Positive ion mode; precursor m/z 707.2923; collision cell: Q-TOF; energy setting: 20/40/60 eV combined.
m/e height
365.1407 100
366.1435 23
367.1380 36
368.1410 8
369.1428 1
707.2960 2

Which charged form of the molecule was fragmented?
[2M+Na]+
Molecular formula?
C17H24ClFN2O2
Q: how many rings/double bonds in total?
6
